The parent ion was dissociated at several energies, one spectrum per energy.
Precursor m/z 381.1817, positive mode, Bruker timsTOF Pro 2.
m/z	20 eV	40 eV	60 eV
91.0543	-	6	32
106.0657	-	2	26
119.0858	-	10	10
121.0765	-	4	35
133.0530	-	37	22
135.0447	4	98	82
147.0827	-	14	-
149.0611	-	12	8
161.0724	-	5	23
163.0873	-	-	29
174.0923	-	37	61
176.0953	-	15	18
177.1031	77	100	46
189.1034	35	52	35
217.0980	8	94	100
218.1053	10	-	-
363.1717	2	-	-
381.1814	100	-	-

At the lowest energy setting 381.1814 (C22H25N2O4+) is the base peak; at the highest, 217.0980 (C12H13N2O2+) is.
ADDUCT	[M+H]+
FORMULA	C22H24N2O4
NAME	2-[(2,2-dimethyl-2,3-dihydro-1-benzofuran-7-yl)oxy]-N-[4-(2-oxopyrrolidin-1-yl)phenyl]acetamide
SMILES	CC1(C)Cc2cccc(OCC(=O)Nc3ccc(N4CCCC4=O)cc3)c2O1
